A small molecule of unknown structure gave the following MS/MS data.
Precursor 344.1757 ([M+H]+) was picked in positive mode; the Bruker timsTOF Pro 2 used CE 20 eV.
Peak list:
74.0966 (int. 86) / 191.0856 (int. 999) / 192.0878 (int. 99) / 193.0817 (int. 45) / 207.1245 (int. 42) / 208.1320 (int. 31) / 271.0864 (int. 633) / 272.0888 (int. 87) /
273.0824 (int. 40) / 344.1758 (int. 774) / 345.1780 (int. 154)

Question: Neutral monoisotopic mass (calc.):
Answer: 343.1678
Question: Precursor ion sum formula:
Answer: C14H26N5O3S+
Question: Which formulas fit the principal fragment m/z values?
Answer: 271.0864 C10H15N4O3S+; 207.1245 C10H15N4O+; 191.0856 C7H15N2O2S+; 74.0966 C4H12N+
Question: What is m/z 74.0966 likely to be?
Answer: C4H12N+
Question: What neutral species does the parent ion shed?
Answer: C4H11N (diethylamine) to 271.0864
Question: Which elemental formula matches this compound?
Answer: C14H25N5O3S
Question: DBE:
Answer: 5
Question: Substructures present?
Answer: lactam; sulfonamide; pyrazole
Question: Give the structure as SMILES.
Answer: CCN(CC)S(=O)(=O)NC1CCCN(c2ccnn2CC)C1=O
